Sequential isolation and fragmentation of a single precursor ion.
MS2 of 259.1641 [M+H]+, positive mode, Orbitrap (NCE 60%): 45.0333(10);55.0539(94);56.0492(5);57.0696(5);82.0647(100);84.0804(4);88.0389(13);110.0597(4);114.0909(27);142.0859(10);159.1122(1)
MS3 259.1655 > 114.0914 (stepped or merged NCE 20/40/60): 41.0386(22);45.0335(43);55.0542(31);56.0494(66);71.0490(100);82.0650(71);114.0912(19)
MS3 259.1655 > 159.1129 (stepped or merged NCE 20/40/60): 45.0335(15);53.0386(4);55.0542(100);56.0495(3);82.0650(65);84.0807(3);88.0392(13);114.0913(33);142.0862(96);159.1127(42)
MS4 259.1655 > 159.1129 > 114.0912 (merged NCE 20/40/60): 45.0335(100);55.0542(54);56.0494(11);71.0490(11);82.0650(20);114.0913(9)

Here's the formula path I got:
C12H23N2O4+ -(C6H11NO3)-> C6H12NO+
C12H23N2O4+ -(C5H8O2)-> C7H15N2O2+ -(CH3NO)-> C6H12NO+
FORMULA	C12H22N2O4
SMILES	COC(=O)C1CC(N)CCN1C(=O)OC(C)(C)C
